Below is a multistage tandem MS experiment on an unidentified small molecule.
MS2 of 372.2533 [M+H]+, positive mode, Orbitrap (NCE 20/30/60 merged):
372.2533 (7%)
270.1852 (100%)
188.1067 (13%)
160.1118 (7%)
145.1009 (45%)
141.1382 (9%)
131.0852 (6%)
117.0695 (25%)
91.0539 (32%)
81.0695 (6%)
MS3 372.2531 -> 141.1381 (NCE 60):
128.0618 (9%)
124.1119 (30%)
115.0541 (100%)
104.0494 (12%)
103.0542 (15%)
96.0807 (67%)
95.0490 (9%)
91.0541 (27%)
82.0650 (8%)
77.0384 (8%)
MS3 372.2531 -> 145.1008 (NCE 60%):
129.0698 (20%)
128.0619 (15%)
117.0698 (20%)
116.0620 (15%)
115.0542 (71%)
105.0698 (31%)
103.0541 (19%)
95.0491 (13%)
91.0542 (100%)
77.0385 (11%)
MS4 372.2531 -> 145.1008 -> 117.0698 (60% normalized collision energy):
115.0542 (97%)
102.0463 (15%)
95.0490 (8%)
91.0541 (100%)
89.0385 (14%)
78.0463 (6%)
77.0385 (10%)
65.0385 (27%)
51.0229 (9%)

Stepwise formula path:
C23H34NO3+ -(C12H21NO3)-> C11H13+ -(C2H4)-> C9H9+
- Which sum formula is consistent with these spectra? C23H33NO3
- Structural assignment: O=C(C1CCC(OCC2CCCO2)CC1)N1CCC(c2ccccc2)CC1
